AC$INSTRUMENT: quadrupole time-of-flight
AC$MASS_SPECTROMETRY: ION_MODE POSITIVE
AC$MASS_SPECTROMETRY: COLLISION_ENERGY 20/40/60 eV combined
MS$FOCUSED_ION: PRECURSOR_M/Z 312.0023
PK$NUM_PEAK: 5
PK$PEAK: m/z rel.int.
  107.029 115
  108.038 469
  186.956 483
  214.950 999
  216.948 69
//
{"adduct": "[M+H-NH3]+", "formula": "C13H14BrFN2O2", "smiles": "Cc1c(Br)cc(F)cc1C(=O)NC1(C(N)=O)CCC1"}
